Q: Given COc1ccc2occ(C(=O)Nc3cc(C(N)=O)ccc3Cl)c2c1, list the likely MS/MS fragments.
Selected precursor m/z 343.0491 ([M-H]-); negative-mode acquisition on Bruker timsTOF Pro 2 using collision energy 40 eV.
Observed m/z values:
132.0216 100
194.9971 6 C8H4ClN2O2-
249.0424 8
285.0187 5 C15H8ClNO3-
292.0481 6 C16H8N2O4-
